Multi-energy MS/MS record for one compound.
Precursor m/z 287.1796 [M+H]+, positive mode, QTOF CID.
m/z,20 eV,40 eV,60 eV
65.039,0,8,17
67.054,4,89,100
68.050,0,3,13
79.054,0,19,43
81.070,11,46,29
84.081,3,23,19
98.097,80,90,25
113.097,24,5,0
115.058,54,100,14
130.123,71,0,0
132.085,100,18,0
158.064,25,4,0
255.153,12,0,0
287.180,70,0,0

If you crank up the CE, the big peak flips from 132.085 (C6H14NS+) to 67.054 (C5H7+).
- Which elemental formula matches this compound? C14H26N2O2S
- Deduced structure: COCCC1(CNC(=O)NC2CCCC2SC)CC1
